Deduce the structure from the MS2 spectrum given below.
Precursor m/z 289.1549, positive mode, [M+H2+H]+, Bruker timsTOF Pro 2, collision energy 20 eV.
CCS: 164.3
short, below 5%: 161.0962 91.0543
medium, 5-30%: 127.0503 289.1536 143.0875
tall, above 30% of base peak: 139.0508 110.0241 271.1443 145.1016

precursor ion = C16H21N2O3+
fragments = 271.1443 C16H19N2O2+, 161.0962 C11H13O+, 145.1016 C11H13+, 143.0875 C11H11+, 139.0508 C6H7N2O2+, 127.0503 C5H7N2O2+, 110.0241 C5H4NO2+
formula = C16H18N2O3
smiles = Cc1ocnc1C(=O)NCC1CCOC1c1ccccc1
